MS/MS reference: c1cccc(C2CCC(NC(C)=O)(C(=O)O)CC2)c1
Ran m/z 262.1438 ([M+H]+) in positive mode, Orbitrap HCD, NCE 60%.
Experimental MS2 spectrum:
43.018=0.046 C2H3O+; 79.054=0.165 C6H7+; 82.065=0.043 C5H8N+; 91.054=1.000 C7H7+; 96.081=0.046 C6H10N+; 115.054=0.062 C9H7+; 117.070=0.065 C9H9+; 128.062=0.024 C10H8+; 129.070=0.330 C10H9+; 142.078=0.072 C11H10+; 157.101=0.333 C12H13+; 174.128=0.211 C12H16N+.
